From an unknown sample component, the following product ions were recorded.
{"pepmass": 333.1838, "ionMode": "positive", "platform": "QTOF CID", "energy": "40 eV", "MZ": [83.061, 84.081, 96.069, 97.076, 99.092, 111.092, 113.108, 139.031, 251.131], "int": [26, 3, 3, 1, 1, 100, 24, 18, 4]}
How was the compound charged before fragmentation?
[M+H]+
Formula:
C16H21FN6O
2D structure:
CCN1CCN(C(=O)Nc2ccncc2F)CC1c1nccn1C
